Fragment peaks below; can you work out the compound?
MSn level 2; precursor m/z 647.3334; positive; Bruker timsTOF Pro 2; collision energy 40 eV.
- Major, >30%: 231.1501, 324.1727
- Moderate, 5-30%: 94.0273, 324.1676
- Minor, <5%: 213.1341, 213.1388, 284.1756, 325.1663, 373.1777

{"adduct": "[2M+H]+", "neutral_mass": "323.1634", "formula": "C19H21N3O2", "rdbe": "11", "smiles": "O=C1CCCN1CCC1CN(C(=O)c2cc[nH]c2)c2ccccc21"}
